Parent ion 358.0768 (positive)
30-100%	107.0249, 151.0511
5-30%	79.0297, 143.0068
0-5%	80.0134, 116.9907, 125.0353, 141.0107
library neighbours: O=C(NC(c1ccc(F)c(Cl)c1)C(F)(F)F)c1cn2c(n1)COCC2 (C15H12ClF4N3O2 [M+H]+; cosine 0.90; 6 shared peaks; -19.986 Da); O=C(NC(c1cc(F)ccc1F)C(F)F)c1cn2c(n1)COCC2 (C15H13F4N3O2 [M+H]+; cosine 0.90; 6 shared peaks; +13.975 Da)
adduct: [M+H]+
candidate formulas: C7H16Cl2F3N7O2 (+0.2 ppm), C8H14ClF2N9OS (-0.9 ppm), C15H14ClF2N3O3 (+1.0 ppm), C21H9F2N3O (-5.2 ppm); 119 CHNOPSFCl formulas within 10 ppm
formula: C15H14ClF2N3O3
name: N-{[5-chloro-2-(difluoromethoxy)phenyl]methyl}-5H,6H,8H-imidazo[2,1-c][1,4]oxazine-2-carboxamide
smiles: O=C(NCc1cc(Cl)ccc1OC(F)F)c1cn2c(n1)COCC2
instrument: Bruker timsTOF Pro 2
collision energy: 60 eV
ccs: 183.3
